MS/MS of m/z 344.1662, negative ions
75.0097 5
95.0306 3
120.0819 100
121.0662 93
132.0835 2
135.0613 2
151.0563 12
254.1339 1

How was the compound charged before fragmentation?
[M-H]-
Best-fit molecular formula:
C20H24FNO3
Structure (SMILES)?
Cc1cc(C)cc(OCC(=O)NCC(CO)Cc2ccc(F)cc2)c1
Instrument:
Bruker timsTOF Pro 2
Collision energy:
40 eV
Collision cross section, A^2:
184.7
